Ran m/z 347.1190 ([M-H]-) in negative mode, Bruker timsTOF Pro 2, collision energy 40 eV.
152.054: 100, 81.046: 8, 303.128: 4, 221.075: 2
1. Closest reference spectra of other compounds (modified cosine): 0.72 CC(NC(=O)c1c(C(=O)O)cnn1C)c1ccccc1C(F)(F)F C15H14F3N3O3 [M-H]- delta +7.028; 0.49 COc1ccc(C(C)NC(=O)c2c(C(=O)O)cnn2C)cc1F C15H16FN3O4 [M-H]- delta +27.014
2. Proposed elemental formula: C16H20N4O3S
3. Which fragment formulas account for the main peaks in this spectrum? 303.128 C15H19N4OS-, 152.054 C8H10NS-, 81.046 C4H5N2-
4. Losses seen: CO2 (carbon dioxide) to 303.128
5. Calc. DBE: 9
6. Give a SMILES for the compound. CC(NC(=O)c1c(C(=O)O)cnn1C)c1nc2c(s1)CCCCC2
